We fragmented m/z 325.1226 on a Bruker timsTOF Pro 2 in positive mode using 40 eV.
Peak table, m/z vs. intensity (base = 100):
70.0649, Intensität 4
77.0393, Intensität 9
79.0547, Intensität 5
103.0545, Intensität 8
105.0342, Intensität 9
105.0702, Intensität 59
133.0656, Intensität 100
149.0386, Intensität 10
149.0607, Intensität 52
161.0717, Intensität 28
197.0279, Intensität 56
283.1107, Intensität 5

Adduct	[M+H]+
Formula	C15H20N2O4S
Smiles	CC(=O)NC1CCN(S(=O)(=O)c2ccc3c(c2)CCCO3)C1
